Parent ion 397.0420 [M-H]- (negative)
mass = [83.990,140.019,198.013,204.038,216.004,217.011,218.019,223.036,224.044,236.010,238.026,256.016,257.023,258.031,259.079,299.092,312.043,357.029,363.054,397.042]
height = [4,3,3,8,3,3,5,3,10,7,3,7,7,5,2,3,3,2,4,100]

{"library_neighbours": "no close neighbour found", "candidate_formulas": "C13H14F4N4O2S2 (-0.4 ppm), C13H14F3N2O7P (+0.5 ppm), C16H18Cl2F2O5 (-1.7 ppm), C16H13F3N4OS2 (+2.5 ppm), C23H11ClN2O3 (+8.7 ppm); 247 CHNOPSFCl formulas within 10 ppm", "formula": "C13H14F4N4O2S2", "rdbe": "7", "smiles": "O=S(=O)(NCCCF)c1cnc(NCc2nccs2)c(C(F)(F)F)c1", "name": "N-(3-fluoropropyl)-6-{[(1,3-thiazol-2-yl)methyl]amino}-5-(trifluoromethyl)pyridine-3-sulfonamide", "instrument": "Bruker timsTOF Pro 2", "collision_energy": "20/40/60 eV combined", "ccs": "181.6"}
